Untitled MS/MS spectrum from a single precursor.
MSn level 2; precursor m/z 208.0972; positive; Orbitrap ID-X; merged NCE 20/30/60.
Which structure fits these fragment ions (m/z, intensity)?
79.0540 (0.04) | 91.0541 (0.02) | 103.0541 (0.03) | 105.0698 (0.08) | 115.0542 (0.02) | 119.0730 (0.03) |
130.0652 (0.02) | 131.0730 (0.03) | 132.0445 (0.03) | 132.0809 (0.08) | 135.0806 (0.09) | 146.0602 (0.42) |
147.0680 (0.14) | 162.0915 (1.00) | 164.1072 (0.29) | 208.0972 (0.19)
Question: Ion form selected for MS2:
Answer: [M+H]+
Question: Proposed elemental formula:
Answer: C11H13NO3
Question: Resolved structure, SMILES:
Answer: COc1cccc2c1CCNC2C(=O)O
